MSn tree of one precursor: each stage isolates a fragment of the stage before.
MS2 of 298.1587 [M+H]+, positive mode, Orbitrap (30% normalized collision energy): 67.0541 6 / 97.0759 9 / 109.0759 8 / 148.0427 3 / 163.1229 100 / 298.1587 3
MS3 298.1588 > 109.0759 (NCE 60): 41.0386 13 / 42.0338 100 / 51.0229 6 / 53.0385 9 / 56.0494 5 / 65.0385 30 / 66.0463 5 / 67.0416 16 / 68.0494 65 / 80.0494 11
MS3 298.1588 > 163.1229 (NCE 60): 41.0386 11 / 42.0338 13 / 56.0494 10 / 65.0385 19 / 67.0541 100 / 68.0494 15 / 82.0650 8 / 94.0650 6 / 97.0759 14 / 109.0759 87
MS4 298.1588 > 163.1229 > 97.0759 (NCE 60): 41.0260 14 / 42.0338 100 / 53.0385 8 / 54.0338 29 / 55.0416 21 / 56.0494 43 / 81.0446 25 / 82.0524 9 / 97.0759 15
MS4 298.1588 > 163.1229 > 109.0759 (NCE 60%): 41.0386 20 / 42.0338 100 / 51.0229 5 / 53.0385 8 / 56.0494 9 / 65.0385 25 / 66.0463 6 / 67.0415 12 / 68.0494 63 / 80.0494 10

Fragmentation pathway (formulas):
C14H24N3O2S+ -(C8H15NO2S)-> C6H9N2+
C14H24N3O2S+ -(C4H9NO2S)-> C10H15N2+ -(C5H6)-> C5H9N2+
C14H24N3O2S+ -(C4H9NO2S)-> C10H15N2+ -(C4H6)-> C6H9N2+
formula	C14H23N3O2S
smiles	Cn1cc(CN2CCS(=O)(=O)CC2)c(C2CCCC2)n1
